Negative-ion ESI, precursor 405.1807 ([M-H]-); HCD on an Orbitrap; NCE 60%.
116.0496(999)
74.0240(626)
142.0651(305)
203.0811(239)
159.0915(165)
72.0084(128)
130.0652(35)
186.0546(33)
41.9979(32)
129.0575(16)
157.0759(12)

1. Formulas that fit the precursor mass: C24H26N2O4 (-3.2 ppm), C21H36Cl2OS (+3.9 ppm), C17H31F4O4P (-4.0 ppm), C19H29ClF6 (+4.4 ppm), C18H31ClF4O3 (-4.5 ppm); 58 CHNOPSFCl formulas within 5 ppm
2. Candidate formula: C24H26N2O4
3. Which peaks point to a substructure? 74.0240 = glycinate; 41.9979 = cyanate
4. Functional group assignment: carboxylic acid; amide; benzene ring; indole
5. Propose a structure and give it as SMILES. CC1(C)CCc2cc(CC(=O)NC(Cc3c[nH]c4ccccc34)C(=O)O)ccc2O1
